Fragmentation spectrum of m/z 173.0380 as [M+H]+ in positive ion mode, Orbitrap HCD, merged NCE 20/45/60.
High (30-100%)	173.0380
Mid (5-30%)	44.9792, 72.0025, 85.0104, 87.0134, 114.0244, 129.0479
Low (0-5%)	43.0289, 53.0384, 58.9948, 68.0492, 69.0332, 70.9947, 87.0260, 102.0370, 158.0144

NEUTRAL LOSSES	CH3 (a methyl radical) to 158.0144; CO2 (carbon dioxide) to 129.0479
FORMULA	C6H8N2O2S
SMILES	CCc1nc(N)sc1C(=O)O
